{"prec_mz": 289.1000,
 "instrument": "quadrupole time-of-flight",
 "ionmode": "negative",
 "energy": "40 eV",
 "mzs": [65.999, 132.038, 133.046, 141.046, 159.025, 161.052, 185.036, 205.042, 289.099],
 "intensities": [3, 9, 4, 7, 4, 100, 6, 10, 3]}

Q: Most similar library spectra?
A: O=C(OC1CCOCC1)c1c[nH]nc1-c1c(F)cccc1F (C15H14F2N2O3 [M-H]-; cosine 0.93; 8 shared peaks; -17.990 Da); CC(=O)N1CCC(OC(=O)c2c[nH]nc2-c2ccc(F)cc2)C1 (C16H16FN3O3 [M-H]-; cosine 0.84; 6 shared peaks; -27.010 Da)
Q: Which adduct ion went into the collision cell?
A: [M-H]-
Q: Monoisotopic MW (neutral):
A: 290.1067
Q: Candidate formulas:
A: C15H15FN2O3 (+2.1 ppm), C10H16ClFN6O (+5.0 ppm), C23H14 (-7.8 ppm); 40 CHNOPSFCl formulas within 10 ppm
Q: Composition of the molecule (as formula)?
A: C15H15FN2O3
Q: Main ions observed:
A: 205.042 C10H6FN2O2-, 185.036 C10H5N2O2-, 161.052 C9H6FN2-, 141.046 C9H5N2-
Q: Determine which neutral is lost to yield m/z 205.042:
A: C5H8O
Q: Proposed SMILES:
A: O=C(OC1CCOCC1)c1c[nH]nc1-c1ccccc1F
